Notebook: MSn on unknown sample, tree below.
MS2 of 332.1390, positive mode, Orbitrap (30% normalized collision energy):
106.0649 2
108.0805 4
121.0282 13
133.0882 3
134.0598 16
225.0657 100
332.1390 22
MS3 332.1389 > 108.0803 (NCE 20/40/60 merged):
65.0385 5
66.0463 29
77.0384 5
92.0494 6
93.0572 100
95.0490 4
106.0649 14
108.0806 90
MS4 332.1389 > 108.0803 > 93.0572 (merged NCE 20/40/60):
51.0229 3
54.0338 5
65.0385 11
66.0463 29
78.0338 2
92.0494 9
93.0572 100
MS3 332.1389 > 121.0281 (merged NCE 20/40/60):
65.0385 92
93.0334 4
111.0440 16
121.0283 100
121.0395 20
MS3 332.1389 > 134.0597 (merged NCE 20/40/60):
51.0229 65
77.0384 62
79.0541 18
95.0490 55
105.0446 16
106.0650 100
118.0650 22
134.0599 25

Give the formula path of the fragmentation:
C20H18N3O2+ -(C13H8N2O2)-> C7H10N+ -(CH3)-> C6H7N+
C20H18N3O2+ -(C12H10N2O)-> C8H8NO+
Adduct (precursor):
[M+H]+
Predicted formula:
C20H17N3O2
Structure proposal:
CN(C(=O)c1ccc(NC(=O)c2ccncc2)cc1)c1ccccc1
